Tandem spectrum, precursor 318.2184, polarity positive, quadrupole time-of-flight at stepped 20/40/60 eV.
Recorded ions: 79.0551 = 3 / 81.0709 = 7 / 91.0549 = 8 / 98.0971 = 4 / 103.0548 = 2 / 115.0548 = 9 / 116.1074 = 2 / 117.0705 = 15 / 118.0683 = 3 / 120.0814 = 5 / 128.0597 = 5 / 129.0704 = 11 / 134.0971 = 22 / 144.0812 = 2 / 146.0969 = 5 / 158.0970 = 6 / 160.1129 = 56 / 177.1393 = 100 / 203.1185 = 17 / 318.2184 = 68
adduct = [M+H]+
formula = C18H27N3O2
groups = alcohol; tertiary amine; urea; benzene ring; pyrrolidine
smiles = CN1CCC(NC(=O)NC2CCCCC2O)C1c1ccccc1
